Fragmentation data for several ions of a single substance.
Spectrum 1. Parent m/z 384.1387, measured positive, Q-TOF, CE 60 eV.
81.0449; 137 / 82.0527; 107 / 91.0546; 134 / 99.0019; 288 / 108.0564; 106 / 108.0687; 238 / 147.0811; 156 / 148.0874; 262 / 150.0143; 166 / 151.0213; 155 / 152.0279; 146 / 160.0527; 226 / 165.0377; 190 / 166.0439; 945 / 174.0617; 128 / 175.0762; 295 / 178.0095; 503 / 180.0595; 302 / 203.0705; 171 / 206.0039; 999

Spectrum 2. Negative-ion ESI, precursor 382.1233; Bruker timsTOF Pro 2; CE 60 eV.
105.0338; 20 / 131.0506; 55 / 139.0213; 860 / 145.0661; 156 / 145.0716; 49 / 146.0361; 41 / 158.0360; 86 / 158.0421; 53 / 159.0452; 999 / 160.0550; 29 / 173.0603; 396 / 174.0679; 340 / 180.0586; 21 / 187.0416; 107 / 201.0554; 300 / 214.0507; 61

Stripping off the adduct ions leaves 383.1314 from 384.1387 as [M+H]+, 383.1306 from 382.1233 as [M-H]-.
Q: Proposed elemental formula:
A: C20H21N3O3S
Q: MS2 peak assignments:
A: from the [M-H]- precursor, 201.0554 C12H9O3-; 187.0416 C11H7O3-; 173.0603 C11H9O2-; 159.0452 C10H7O2-; 145.0661 C10H9O-
Q: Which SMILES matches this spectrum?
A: CCc1cc2c(CSc3nnc(C4CC4)n3C3CC3)cc(=O)oc2cc1O
